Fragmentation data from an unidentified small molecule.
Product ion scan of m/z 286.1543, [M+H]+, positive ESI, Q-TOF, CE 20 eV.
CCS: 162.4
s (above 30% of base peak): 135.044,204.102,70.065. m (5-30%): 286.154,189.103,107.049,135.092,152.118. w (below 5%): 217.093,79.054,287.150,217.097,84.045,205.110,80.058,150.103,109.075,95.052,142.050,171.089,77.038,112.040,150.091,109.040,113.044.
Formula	C16H19N3O2
Smiles	Cn1cc(C2CCCN2C(=O)C2CC2c2ccco2)cn1
